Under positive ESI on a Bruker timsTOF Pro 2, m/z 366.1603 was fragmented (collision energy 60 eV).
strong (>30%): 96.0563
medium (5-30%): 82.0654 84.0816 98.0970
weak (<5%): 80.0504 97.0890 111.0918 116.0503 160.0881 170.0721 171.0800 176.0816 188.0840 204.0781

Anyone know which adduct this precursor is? [M+H]+
Mass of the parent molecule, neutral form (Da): 365.1522
Best-matching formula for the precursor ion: C16H24N5O3S+
What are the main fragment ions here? 170.0721 C10H8N3+; 98.0970 C6H12N+; 96.0563 C4H6N3+; 84.0816 C5H10N+; 82.0654 C5H8N+
Formula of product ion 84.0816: C5H10N+
Precursor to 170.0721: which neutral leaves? C6H16N2O3S
Substructure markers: 84.0816 = tetrahydropyridinium (piperidine type)
Neutral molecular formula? C16H23N5O3S
Total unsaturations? 8
Functional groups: secondary amine, sulfonamide, benzene ring, piperidine
Give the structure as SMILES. Cn1ncnc1COc1ccc(S(=O)(=O)NCC2CCCNC2)cc1
